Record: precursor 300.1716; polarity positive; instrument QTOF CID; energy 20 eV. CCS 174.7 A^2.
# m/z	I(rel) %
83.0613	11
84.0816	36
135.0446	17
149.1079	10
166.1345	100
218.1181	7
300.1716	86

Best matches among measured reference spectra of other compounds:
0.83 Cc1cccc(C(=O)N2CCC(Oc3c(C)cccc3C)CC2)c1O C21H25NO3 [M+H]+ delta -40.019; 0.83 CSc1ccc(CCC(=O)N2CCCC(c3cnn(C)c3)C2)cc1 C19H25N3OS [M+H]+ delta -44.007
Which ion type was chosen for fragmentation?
[M+H]+
Neutral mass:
299.1634
Composition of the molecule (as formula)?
C17H21N3O2
Major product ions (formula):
166.1345 C9H16N3+, 135.0446 C8H7O2+, 84.0816 C5H10N+
Diagnostic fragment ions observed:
84.0816 = tetrahydropyridinium (piperidine type)
Candidate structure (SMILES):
Cc1ccc(O)c(C(=O)N2CCCCC2c2ccnn2C)c1
